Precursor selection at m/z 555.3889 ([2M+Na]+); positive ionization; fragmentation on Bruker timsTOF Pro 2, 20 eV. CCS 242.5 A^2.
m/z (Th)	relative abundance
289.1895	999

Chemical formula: C15H26N2O2. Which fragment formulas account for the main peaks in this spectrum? 289.1895 C15H26N2NaO2+.
